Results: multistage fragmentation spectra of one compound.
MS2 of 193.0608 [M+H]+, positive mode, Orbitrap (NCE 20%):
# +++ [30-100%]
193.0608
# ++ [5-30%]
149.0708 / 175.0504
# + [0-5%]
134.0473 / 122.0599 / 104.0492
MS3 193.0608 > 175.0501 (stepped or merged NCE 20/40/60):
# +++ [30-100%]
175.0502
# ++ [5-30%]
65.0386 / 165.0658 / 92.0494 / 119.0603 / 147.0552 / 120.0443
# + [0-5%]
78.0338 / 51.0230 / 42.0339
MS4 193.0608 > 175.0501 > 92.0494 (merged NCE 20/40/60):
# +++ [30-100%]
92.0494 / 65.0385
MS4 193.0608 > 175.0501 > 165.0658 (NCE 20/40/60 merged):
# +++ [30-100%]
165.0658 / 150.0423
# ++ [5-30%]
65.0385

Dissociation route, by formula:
C9H9N2O3+ -(H2O)-> C9H7N2O2+
FORMULA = C9H8N2O3
SMILES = Cn1ncc2cc(C(=O)O)cc(O)c21
